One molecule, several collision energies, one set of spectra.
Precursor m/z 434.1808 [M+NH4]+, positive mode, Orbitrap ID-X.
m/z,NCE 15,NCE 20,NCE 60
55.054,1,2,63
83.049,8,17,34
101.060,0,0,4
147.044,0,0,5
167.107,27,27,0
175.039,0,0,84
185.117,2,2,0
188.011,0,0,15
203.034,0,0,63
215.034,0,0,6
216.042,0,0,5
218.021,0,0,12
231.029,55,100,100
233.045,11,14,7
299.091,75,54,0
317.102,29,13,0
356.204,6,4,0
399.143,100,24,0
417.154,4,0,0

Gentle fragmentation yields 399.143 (C22H23O7+) as the main ion, while stronger fragmentation makes 231.029 (C12H7O5+) the main ion.
Proposed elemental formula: C22H24O8
Top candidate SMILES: c1cc(=O)oc2c(OCC(OC(=O)C(C)=CC)C(C)(C)O)c3occc3c(OC)c12
What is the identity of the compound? [3-Hydroxy-1-(4-methoxy-7-oxofuro[3,2-g]chromen-9-yl)oxy-3-methylbutan-2-yl] (E)-2-methylbut-2-enoate
